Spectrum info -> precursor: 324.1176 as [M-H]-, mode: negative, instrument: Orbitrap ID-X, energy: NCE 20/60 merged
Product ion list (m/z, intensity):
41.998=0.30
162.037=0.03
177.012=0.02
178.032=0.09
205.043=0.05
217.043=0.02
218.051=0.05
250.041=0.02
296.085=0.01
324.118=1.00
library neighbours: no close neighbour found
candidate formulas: C18H19N3OS (0.0 ppm), C10H15N9O4 (+0.5 ppm), C13H19F4N3S (+4.0 ppm); 20 CHNOPSFCl formulas within 5 ppm
formula: C18H19N3OS
precursor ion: C18H18N3OS-
fragments: 218.051 C11H10N2OS-, 205.043 C10H9N2OS-, 41.998 CNO-
smiles: Cc1ccc(NCc2nc3sc4c(c3c(=O)[nH]2)CCCC4)cc1
